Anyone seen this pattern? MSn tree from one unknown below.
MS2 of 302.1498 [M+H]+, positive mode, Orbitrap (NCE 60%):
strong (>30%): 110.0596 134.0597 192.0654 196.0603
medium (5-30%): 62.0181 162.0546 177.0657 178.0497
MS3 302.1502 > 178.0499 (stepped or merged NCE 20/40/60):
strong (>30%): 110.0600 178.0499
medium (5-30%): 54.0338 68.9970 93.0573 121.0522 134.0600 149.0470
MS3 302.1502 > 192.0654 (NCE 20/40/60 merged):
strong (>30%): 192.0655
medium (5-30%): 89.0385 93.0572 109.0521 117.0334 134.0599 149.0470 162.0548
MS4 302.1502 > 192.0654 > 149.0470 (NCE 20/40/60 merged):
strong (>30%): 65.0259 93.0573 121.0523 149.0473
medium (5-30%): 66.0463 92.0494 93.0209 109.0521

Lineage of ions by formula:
C16H20N3O3+ -(C7H12N2)-> C9H8NO3+
C16H20N3O3+ -(C6H10N2)-> C10H10NO3+ -(C2H3O)-> C8H7NO2+
Q: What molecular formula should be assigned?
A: C16H19N3O3
Q: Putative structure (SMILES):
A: COc1cc(=O)n2c(c1C(=O)NCCn1cccc1)CCC2
